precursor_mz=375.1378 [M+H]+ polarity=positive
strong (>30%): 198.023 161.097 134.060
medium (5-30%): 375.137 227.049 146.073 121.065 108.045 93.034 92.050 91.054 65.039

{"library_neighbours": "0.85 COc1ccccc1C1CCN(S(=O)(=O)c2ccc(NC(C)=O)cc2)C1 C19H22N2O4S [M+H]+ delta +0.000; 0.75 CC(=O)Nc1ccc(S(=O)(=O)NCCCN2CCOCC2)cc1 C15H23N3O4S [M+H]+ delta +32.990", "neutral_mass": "374.1300", "candidate_formulas": "C10H24FN6O4PS (+1.0 ppm), C19H22N2O4S (+1.3 ppm), C18H25Cl2FN2O (-6.1 ppm); 114 CHNOPSFCl formulas within 10 ppm", "formula": "C19H22N2O4S", "precursor_ion": "C19H23N2O4S+", "fragments": "198.023 C8H8NO3S+, 161.097 C11H13O+, 146.073 C10H10O+, 134.060 C8H8NO+, 121.065 C8H9O+, 93.034 C6H5O+, 92.050 C6H6N+, 91.054 C7H7+", "smiles": "COc1ccc(C2CCN(S(=O)(=O)c3ccc(NC(C)=O)cc3)C2)cc1", "instrument": "Bruker timsTOF Pro 2", "collision_energy": "stepped 20/40/60 eV", "ccs": "190.6"}
